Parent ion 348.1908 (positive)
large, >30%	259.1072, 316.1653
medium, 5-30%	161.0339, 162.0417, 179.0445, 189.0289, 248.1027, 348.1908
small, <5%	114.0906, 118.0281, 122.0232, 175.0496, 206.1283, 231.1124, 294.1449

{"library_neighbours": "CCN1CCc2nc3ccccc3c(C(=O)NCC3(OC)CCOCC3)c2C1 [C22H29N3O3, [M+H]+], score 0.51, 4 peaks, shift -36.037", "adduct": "[M+H]+", "candidate_formulas": "C13H25F4N3O3 (+0.9 ppm), C17H28F2NO2P (+2.7 ppm), C18H25N3O4 (-2.8 ppm), C9H27FN7O4P (-3.2 ppm); 18 CHNOPSFCl formulas within 5 ppm", "formula": "C18H25N3O4", "groups": "amide; methoxy; benzene ring; pyrimidine", "smiles": "C(C)CCCn1c(=O)[nH]c2cc(C(=O)NCCCOC)ccc2c1=O", "instrument": "Orbitrap ID-X", "collision_energy": "stepped or merged NCE 15/20/30/60"}
